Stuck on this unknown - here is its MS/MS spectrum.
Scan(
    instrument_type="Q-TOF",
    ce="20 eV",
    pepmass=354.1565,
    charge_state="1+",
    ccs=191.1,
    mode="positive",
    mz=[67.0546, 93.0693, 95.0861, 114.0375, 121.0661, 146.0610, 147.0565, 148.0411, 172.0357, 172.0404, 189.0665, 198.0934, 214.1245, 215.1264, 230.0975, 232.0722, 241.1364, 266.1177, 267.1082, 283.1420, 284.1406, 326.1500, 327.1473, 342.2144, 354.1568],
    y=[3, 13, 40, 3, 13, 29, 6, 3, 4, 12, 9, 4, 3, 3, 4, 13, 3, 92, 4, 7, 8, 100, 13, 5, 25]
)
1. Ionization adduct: [M+H]+
2. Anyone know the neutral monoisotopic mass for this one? 353.1488
3. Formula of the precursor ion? C18H20N5O3+
4. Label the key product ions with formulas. 326.1500 C18H20N3O3+, 266.1177 C17H16NO2+, 146.0610 C9H8NO+, 95.0861 C7H11+, 93.0693 C7H9+
5. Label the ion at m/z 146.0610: C9H8NO+
6. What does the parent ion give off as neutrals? N2 (nitrogen) to 326.1500
7. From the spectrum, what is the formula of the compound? C18H19N5O3
8. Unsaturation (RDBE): 12
9. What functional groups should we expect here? amide; imide; urea; benzene ring; alkyne
10. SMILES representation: C#CCCC1(CCC(=O)Nc2ccc(C3CC(=O)NC(=O)N3)cc2)N=N1
